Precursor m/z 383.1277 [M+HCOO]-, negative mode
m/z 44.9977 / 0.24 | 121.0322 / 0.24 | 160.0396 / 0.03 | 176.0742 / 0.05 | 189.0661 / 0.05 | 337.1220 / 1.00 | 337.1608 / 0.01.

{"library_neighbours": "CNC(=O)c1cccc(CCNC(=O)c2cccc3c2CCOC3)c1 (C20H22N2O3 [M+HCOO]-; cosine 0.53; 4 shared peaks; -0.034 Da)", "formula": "C16H22N2O4S", "precursor_ion": "C17H23N2O6S-", "neutral_losses": "CH2O2 (formic acid from the adduct) to 337.1220", "groups": "amide; sulfone; benzene ring", "smiles": "CC(C)CS(=O)(=O)C1CN(C(=O)CNC(=O)c2ccccc2)C1", "instrument": "Orbitrap ID-X", "collision_energy": "NCE 15%"}
